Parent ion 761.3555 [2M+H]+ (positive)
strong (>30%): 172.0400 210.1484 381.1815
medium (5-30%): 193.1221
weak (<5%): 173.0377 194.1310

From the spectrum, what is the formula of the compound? C22H24N2O4. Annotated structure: CCOc1ccc(CCNC(=O)c2c[nH]c(=O)c3ccccc23)cc1OCC. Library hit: N-[2-(3,4-diethoxyphenyl)ethyl]-1-oxo-1,2-dihydroisoquinoline-4-carboxamide. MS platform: Bruker timsTOF Pro 2. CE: 40 eV. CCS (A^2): 257.3.
